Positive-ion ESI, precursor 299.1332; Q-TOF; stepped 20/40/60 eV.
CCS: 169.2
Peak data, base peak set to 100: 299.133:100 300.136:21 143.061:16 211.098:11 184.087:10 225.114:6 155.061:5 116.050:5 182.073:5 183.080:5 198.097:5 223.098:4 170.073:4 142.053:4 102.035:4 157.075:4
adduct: [M+H]+
formula: C16H18N4S
smiles: Cc1cc2nc(N3CCCSCC3)c3ccccc3n2n1
